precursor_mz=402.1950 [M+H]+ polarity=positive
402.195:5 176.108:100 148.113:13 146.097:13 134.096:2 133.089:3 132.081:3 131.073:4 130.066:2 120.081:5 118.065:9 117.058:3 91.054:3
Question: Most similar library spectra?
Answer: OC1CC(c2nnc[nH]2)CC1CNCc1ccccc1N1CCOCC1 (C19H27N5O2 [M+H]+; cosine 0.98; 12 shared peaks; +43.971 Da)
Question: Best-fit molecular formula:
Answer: C22H28ClN3O2
Question: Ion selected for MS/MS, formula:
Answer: C22H29ClN3O2+
Question: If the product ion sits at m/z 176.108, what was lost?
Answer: C11H15ClN2O
Question: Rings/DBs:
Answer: 10
Question: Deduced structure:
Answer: c1ccc(CNC(=O)CCN(C)Cc2ccccc2N2CCOCC2)c(Cl)c1
Question: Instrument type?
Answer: Bruker timsTOF Pro 2
Question: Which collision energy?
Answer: stepped 20/40/60 eV
Question: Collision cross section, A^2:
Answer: 192.4
